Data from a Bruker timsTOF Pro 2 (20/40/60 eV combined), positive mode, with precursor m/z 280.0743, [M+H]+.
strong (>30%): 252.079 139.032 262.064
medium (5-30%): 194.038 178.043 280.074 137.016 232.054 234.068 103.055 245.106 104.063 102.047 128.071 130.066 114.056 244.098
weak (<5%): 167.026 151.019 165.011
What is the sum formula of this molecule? C14H14ClNO3. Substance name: 1-{4-chlorobicyclo[4.2.0]octa-1,3,5-triene-7-carbonyl}pyrrolidine-3-carboxylic acid. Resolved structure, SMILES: O=C(O)C1CCN(C(=O)C2Cc3ccc(Cl)cc32)C1.
